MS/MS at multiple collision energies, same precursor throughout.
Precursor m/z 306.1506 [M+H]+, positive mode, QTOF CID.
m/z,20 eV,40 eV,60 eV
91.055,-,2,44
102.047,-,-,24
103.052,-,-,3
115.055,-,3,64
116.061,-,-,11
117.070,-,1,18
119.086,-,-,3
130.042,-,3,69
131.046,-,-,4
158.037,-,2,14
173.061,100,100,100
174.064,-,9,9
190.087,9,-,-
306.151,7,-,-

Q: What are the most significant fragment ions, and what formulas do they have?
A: 130.042 C6H7FO2+; 117.070 C6H10FO+; 115.055 C6H8FO+; 102.047 C5H7FO+; 91.055 C4H8FO+
Q: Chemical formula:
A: C17H20FNO3
Q: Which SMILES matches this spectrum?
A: CCc1ccc2occ(C(=O)NC3(CF)CCOCC3)c2c1
